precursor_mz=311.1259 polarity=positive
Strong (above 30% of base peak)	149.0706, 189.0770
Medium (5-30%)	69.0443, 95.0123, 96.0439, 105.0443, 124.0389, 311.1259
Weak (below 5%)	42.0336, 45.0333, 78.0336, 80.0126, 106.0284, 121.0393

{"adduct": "[M+H]+", "formula": "C15H14N6O2", "fragments": "189.0770 C9H9N4O+, 149.0706 C8H9N2O+, 105.0443 C6H5N2+, 80.0126 C4H2NO+, 69.0443 C3H5N2+", "smiles": "O=C(NCCn1nc(-n2cccn2)ccc1=O)c1ccccn1", "instrument": "Orbitrap ID-X", "collision_energy": "stepped or merged NCE 20/30/60"}
